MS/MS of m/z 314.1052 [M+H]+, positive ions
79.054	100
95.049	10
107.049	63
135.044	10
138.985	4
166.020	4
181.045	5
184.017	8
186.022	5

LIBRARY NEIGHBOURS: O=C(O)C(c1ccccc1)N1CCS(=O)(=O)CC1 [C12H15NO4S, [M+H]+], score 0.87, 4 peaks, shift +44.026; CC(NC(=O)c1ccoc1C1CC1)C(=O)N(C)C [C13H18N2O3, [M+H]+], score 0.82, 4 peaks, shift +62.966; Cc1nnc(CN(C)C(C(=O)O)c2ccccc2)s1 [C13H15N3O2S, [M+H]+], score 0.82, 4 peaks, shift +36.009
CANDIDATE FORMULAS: C16H16N3O2P (-0.3 ppm), C14H19NO5S (-1.5 ppm), C11H17F2NO7 (+2.0 ppm), C13H17FN3O3P (-3.9 ppm); 20 CHNOPSFCl formulas within 5 ppm
FORMULA: C14H19NO5S
SMILES: COC(=O)COc1ccc(S(=O)(=O)NC2CCCC2)cc1
INSTRUMENT: Orbitrap ID-X
COLLISION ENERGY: NCE 60%
